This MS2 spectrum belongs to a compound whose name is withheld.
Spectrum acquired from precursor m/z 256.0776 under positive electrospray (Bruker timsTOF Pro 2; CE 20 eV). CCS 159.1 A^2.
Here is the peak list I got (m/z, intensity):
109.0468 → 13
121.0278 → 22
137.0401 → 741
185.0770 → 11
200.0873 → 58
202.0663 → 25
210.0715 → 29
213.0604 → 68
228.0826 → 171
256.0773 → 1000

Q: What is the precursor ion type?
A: [M+H-NH3]+
Q: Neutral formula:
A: C15H13FN2O2
Q: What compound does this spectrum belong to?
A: N-(3-carbamoylphenyl)-3-fluoro-2-methylbenzamide
Q: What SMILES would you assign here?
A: Cc1c(F)cccc1C(=O)Nc1cccc(C(N)=O)c1
